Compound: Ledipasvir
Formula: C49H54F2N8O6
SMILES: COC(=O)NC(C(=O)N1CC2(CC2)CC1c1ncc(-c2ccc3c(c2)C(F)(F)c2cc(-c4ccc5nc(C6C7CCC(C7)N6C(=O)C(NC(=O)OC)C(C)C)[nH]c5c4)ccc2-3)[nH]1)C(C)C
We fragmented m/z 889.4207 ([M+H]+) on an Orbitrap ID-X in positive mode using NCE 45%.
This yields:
68.049: 13
96.080: 100
98.059: 12
130.086: 43
144.101: 9
385.126: 12
480.200: 10
637.273: 16
715.317: 8
